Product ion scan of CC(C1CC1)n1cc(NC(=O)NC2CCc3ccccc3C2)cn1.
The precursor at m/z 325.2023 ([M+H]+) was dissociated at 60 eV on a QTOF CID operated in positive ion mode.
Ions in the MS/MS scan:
DOMINANT (above 30% of base peak):
91.0545 / 110.0352 / 131.0861
INTERMEDIATE (5-30%):
82.0397 / 84.0555 / 115.0544 / 116.0626 / 129.0702
MINOR (below 5%):
69.0701 / 103.0551 / 122.0350 / 128.0622
Collision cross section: 191.7
